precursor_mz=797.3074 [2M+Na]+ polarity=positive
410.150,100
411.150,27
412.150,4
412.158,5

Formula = C23H21N3O3
Instrument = Bruker timsTOF Pro 2
Collision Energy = 20 eV
Ccs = 272.0
